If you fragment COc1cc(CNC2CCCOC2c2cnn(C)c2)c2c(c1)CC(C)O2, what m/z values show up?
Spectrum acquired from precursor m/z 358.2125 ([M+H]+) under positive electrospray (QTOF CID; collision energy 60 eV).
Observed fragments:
strong (>30%): 91.0543 115.0546 117.0702 119.0860 134.0730 149.0968
medium (5-30%): 77.0385 93.0700 103.0545 104.0619 119.0496 121.0654 144.0574 147.0447 162.0681 177.0912
Collision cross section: 186.6
